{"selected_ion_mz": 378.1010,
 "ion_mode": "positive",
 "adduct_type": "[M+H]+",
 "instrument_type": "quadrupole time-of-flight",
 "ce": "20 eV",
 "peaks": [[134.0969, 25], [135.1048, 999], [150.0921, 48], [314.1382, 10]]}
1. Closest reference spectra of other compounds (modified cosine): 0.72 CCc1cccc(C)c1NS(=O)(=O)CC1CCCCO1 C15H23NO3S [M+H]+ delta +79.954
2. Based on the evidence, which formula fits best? C18H19NO6S
3. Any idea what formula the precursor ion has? C18H20NO6S+
4. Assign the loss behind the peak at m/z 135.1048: C9H7O6S
5. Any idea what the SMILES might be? Cc1cc(C)cc(N(C)S(=O)(=O)c2cc3c(c(C(=O)O)c2)OCCO3)c1
6. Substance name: 7-[(3,5-dimethylphenyl)(methyl)sulfamoyl]-2,3-dihydro-1,4-benzodioxine-5-carboxylic acid
